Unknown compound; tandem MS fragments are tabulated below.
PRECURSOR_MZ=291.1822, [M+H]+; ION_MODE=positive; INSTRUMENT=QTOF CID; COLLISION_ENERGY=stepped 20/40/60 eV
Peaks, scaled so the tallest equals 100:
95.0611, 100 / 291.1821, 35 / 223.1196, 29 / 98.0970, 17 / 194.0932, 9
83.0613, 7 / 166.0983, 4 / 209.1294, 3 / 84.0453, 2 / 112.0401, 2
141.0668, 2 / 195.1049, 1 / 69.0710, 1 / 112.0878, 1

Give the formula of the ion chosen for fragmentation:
C15H23N4O2+
State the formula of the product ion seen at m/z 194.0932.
C9H12N3O2+
What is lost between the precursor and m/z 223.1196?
C5H8
Determine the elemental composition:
C15H22N4O2
Annotated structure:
Cn1nccc1CNC(=O)C1CC(=O)N(C2CCCC2)C1
